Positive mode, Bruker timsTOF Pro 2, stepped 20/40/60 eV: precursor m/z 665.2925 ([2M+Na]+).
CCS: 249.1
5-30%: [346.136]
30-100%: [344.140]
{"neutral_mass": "321.1511", "formula": "C16H23N3O2S", "precursor_ion": "C32H46N6NaO4S2+"}
